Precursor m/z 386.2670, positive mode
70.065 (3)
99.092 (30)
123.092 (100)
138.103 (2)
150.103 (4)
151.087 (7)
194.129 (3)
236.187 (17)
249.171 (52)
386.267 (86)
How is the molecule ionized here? [M+H]+. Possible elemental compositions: C20H31N7O (+1.9 ppm), C12H35N9O3S (+3.5 ppm), C15H37FN5O3P (-5.4 ppm), C19H38F3NOS (-7.5 ppm); 28 CHNOPSFCl formulas within 10 ppm. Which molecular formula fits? C20H31N7O. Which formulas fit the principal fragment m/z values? 249.171 C13H21N4O+; 236.187 C12H22N5+; 151.087 C8H11N2O+; 123.092 C7H11N2+; 99.092 C5H11N2+. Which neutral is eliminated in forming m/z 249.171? C7H11N3. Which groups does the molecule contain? amide, tertiary amine, piperazine, pyrazole. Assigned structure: c1(CN2CCN(C(=O)Cc3c(C)nn(C)c3C)CC2)nnc2n1CCCCC2. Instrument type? Bruker timsTOF Pro 2. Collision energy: stepped 20/40/60 eV. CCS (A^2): 185.2.
